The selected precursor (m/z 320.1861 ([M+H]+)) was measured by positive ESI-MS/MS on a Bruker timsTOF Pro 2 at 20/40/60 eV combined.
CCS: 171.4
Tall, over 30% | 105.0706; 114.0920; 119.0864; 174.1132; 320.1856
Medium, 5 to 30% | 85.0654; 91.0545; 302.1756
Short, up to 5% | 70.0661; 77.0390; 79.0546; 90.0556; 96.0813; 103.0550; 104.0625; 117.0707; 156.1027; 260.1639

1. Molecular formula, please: C18H25NO4
2. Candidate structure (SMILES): Cc1ccccc1CCC(=O)N(CCC(=O)O)CC1CCCO1
